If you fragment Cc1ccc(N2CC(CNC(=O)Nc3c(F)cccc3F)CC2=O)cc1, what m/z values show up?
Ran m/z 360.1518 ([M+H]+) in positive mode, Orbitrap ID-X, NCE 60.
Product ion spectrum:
mz 231.1126, relInt 0.272, id C13H15N2O2+
mz 188.1067, relInt 0.308, id C12H14NO+
mz 186.0910, relInt 0.249, id C12H12NO+
mz 160.1118, relInt 0.247, id C11H14N+
mz 158.0959, relInt 0.125, id C11H12N+
mz 130.0459, relInt 1.000, id C6H6F2N+
mz 120.0804, relInt 0.592, id C8H10N+
mz 110.0396, relInt 0.264, id C6H5FN+
mz 98.0596, relInt 0.379, id C5H8NO+
mz 96.0440, relInt 0.367, id C5H6NO+
mz 55.0539, relInt 0.596, id C4H7+
mz 55.0176, relInt 0.356, id C3H3O+
